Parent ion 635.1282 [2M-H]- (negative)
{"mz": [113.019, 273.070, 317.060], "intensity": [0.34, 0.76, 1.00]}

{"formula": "C15H14N2O4S", "precursor_ion": "C30H27N4O8S2-", "fragments": "317.060 C15H13N2O4S-; 273.070 C14H13N2O2S-; 113.019 C4H5N2S-", "name": "2-{[(3,4-dihydro-1H-2-benzopyran-1-yl)formamido]methyl}-1,3-thiazole-4-carboxylic acid", "smiles": "O=C(O)c1csc(CNC(=O)C2OCCc3ccccc32)n1", "instrument": "Bruker timsTOF Pro 2", "collision_energy": "stepped 20/40/60 eV", "ccs": "235.3"}
